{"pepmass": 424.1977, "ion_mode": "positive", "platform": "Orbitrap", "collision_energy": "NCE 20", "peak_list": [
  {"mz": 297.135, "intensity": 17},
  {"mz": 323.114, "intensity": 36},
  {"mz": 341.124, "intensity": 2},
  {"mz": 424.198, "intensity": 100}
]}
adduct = [M+H]+
candidate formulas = C22H25N5O4 (-0.5 ppm), C15H30F4N3O4P (-1.4 ppm), C12H26ClF4N9O (+4.6 ppm); 56 CHNOPSFCl formulas within 5 ppm
formula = C22H25N5O4
fragments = 323.114 C17H15N4O3+; 297.135 C16H17N4O2+
smiles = COc1ccc(-c2cc3nc4c(c(=O)n3[nH]2)CCN(C(=O)NCC2CCCO2)C4)cc1
